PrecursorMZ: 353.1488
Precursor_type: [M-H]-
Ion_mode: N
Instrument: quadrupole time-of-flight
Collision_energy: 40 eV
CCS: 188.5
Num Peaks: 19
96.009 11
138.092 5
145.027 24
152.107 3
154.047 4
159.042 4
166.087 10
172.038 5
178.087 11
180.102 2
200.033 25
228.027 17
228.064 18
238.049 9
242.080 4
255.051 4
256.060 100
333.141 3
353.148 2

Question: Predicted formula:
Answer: C18H21F3N2O2
Question: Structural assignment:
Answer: O=C(NCc1ccc(C(F)(F)F)cc1)C1CC(=O)N(C2CCCC2)C1
